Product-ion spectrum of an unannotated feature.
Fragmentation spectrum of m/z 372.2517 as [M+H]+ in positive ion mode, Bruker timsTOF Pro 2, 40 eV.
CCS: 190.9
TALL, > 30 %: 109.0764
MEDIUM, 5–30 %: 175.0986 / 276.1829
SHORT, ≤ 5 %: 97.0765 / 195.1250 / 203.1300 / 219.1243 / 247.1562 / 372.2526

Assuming [M+H]+, subtracting the adduct gives 372.2517 - 1.0073 = 371.2444 Da for the neutral.
Taking C19H29N7O from the 25 candidates at 10 ppm (+2.9 ppm error, RDBE 9).
Peak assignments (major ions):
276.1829 C14H22N5O+, loss of C5H8N2
175.0986 C9H11N4+, loss of C10H19N3O
109.0764 C6H9N2+, loss of C13H21N5O
Structural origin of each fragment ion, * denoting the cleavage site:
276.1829 *CNC1CCN(c2nc(C(=O)N(C)C)nc(C)c2C)C1
109.0764 *Cc1nc(C)cn1C
Annotation: Cc1cn(C)c(CNC2CCN(c3nc(C(=O)N(C)C)nc(C)c3C)C2)n1, C19H29N7O
